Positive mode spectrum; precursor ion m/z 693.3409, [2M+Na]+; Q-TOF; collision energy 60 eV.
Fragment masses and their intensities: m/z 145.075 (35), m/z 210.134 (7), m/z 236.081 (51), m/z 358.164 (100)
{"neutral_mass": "335.1746", "precursor_ion": "C38H42N10NaO2+", "fragments": "358.164 C19H21N5NaO+, 145.075 C9H9N2+", "formula": "C19H21N5O", "rdbe": "12", "groups": "urea, benzene ring, pyridine, pyrazole", "smiles": "O=C(NCCc1ccccn1)NCCc1ccn(-c2ccccc2)n1"}
